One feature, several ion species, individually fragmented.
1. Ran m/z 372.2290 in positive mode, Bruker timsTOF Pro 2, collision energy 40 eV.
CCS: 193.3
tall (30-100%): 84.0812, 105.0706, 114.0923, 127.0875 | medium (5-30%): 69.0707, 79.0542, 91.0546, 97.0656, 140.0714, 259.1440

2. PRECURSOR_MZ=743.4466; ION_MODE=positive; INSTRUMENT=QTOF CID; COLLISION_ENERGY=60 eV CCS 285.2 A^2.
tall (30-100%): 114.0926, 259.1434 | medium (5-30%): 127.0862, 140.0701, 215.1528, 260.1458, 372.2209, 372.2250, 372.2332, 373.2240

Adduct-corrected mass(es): 371.2217 from 372.2290 as [M+H]+; 371.2197 from 743.4466 as [2M+H]+.
{"formula": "C21H29N3O3", "fragments": "from the [M+H]+ precursor, 127.0875 C6H11N2O+, 114.0923 C6H12NO+, 105.0706 C8H9+, 97.0656 C6H9O+, 84.0812 C5H10N+", "smiles": "O=C(CCc1ccccc1)N1CCC(NC(=O)N2CCC3(COC3)C2)CC1"}
